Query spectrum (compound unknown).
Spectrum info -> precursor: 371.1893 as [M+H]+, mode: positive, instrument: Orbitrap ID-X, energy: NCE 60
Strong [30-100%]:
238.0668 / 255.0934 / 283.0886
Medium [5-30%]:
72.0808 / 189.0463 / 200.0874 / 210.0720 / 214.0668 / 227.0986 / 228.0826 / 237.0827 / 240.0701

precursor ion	C20H24FN4O2+
formula	C20H23FN4O2
class	Indolines
groups	amide, lactam, secondary amine, benzene ring, aryl fluoride
smiles	CCNCCNC(=O)c1c(C)[nH]c(C=C2C(=O)Nc3ccc(F)cc32)c1C
name	N-Desethyl Sunitinib
